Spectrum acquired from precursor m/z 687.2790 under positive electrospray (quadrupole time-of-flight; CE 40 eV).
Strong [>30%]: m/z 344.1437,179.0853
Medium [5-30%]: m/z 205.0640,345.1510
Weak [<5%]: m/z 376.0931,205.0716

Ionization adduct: [2M+H]+. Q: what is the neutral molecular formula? C15H22FN3O3S. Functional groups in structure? sulfonamide, urea, benzene ring, piperidine, aryl fluoride. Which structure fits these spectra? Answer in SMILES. NS(=O)(=O)CC1CCN(C(=O)NCCc2ccccc2F)CC1.
